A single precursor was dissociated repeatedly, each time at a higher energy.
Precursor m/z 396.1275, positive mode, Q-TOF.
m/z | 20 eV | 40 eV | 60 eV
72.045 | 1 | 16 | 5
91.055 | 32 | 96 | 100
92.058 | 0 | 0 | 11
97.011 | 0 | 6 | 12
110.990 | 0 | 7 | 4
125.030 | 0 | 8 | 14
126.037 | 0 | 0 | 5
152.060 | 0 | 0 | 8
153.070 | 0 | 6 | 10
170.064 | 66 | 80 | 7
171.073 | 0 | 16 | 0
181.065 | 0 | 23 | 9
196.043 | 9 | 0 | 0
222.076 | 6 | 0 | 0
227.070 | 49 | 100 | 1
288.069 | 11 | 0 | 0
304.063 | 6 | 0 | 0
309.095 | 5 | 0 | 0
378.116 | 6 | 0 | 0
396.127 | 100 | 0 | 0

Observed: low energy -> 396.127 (C22H22NO4S+) base peak; high energy -> 91.055 (C7H7+) base peak.
1. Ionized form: [M+H]+
2. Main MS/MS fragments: 288.069 C15H14NO3S+; 227.070 C14H11O3+; 181.065 C13H9O+; 170.064 C8H12NOS+; 125.030 C6H7NS+; 97.011 C5H5S+; 91.055 C7H7+; 72.045 C3H6NO+
3. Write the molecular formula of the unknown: C22H21NO4S
4. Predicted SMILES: c1(C(=O)N2CCOC(c3ccsc3)C2)cc(OCc2ccccc2)ccc1O
